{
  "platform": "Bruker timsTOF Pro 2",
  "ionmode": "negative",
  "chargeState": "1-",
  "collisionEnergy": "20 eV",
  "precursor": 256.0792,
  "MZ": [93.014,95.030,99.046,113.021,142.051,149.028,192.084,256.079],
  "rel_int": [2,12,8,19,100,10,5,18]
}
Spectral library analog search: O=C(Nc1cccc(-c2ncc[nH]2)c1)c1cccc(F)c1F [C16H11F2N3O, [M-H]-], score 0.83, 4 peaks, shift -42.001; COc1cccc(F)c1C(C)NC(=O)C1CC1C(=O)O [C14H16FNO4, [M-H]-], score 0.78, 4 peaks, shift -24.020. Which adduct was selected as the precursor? [M-H]-. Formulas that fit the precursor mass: C12H13F2NO3 (+0.5 ppm), C7H19N3O3S2 (-1.2 ppm), C6H14F2N5O2P (+4.5 ppm), C8H20NO4PS (+5.5 ppm); 18 CHNOPSFCl formulas within 10 ppm. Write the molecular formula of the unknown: C12H13F2NO3. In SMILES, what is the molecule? CC(C)C(NC(=O)c1c(F)cccc1F)C(=O)O.
